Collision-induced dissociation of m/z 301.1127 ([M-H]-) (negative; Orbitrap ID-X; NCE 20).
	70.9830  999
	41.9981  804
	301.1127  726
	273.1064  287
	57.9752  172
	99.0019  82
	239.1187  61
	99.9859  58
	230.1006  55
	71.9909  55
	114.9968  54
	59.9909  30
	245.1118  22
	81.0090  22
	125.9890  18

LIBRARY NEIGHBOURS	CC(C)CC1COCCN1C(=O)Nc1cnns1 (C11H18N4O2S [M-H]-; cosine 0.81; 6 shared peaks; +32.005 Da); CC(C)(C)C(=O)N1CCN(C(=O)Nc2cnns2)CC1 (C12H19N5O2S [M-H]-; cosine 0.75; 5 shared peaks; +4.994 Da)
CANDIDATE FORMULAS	C15H18N4OS (-0.5 ppm), C14H22O5S (+3.9 ppm), C12H19FN4O2S (-4.3 ppm); 20 CHNOPSFCl formulas within 5 ppm
FORMULA	C15H18N4OS
GROUPS	urea; benzene ring; pyrrolidine
SMILES	Cc1ccc(C)c(C2CCCN2C(=O)Nc2cnns2)c1
